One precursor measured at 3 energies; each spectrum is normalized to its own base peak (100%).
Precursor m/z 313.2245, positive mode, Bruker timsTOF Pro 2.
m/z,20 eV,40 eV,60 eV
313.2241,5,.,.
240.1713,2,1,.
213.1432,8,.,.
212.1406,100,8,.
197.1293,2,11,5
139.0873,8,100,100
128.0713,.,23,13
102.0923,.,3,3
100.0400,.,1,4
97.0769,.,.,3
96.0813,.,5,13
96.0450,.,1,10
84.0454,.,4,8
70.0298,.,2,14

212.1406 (C10H18N3O2+) is most intense at low collision energy but is overtaken by 139.0873 (C7H11N2O+) at high collision energy.
Question: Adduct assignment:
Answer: [M+H]+
Question: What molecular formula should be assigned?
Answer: C15H28N4O3
Question: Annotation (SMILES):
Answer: N1(CC(=O)N(C)C)CCC(NC(=O)N2CCCOCC2)CC1
